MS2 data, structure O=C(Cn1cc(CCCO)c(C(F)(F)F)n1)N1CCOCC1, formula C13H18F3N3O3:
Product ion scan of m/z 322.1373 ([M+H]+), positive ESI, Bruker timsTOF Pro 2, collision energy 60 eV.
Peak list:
INTENSE (over 30%): 100.0763 [C5H10NO+] 163.0489 [C6H6F3N2+] | MODERATE (5 to 30%): 70.0294 [C3H4NO+] 70.0658 [C4H8N+] 86.0602 [C4H8NO+] 88.0750 [C4H10NO+] 92.0498 [C6H6N+] 95.0295 115.0351 119.0611 122.0407 141.0269 149.0323 [C5H4F3N2+] 149.0501 161.0309 [C6H4F3N2+] 189.0651 [C10H9N2O2+] | FAINT (up to 5%): 77.0396 91.0547 93.0580 136.0368
CCS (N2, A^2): 171.6
